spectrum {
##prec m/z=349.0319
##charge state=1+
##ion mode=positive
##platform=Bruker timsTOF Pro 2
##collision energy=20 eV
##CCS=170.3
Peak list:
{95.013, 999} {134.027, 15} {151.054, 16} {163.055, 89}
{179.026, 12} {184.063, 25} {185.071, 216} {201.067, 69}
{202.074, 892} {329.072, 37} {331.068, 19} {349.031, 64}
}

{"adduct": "[M+H]+", "neutral_mass": "348.0238", "candidate_formulas": "C15H12N2O4S2 (+2.2 ppm), C20H6F2O4 (+3.5 ppm), C15H4F4N4O2 (-6.9 ppm), C11H5F5N6S (+8.5 ppm), C18H6ClFN4O (+9.2 ppm); 141 CHNOPSFCl formulas within 10 ppm", "formula": "C15H12N2O4S2", "rdbe": "11", "smiles": "O=C(Nc1ccccc1NS(=O)(=O)c1cccs1)c1ccoc1"}
